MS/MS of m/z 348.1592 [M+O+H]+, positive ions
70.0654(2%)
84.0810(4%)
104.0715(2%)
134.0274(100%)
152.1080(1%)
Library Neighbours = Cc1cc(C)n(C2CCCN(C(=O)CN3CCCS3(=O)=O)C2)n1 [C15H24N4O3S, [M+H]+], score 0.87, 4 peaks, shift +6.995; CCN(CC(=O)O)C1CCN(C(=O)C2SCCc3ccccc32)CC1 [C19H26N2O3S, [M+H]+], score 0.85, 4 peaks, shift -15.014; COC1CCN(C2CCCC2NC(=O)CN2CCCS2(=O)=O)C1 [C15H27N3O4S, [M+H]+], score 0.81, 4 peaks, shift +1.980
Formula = C14H25N3O4S
Diagnostic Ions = 70.0654 = pyrrolinium (proline/pyrrolidine immonium)
Smiles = O=C(CN1CCCS1(=O)=O)NC1CCCC1N1CCC(O)C1
Name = 2-(1,1-dioxo-1lambda6,2-thiazolidin-2-yl)-N-[(1R,2S)-2-(3-hydroxypyrrolidin-1-yl)cyclopentyl]acetamide
Instrument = Bruker timsTOF Pro 2
Collision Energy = 60 eV
Ccs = 174.9
